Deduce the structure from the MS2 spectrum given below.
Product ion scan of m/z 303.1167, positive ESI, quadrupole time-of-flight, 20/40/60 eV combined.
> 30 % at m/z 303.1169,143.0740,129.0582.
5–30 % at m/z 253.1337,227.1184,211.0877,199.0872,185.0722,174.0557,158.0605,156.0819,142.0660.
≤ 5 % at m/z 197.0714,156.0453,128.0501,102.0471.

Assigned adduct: [M+H]+. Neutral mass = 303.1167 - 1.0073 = 302.1094 Da.
Formula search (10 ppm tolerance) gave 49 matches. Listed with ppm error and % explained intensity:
C7H20FN6O2PS +1.4 ppm, 98%
C16H18N2O2S +1.7 ppm, 100%
C11H19ClN6S +4.6 ppm, 92%
C9H15FN8OS +6.8 ppm, 100%
Tie-break: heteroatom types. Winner C16H18N2O2S (+1.7 ppm, RDBE 9); runner-up C9H15FN8OS needs more element kinds.
Breaking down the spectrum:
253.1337 C16H17N2O+, loss of H2OS
227.1184 C14H15N2O+, loss of C2H4OS
199.0872 C12H11N2O+, loss of C4H8OS
185.0722 C11H9N2O+, loss of C5H10OS
129.0582 C9H7N+, loss of C7H12NO2S
Here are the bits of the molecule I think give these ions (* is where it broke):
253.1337 *CCN(CC(*)(C)C)C(=O)c1ccc2ncccc2c1
227.1184 *N(CC(*)(C)C)C(=O)c1ccc2ncccc2c1
129.0582 *c1ccc2ncccc2c1
Answer: C16H18N2O2S, c1cc(C(=O)N2CCS(=O)C(C)(C)C2)cc2cccnc12
Note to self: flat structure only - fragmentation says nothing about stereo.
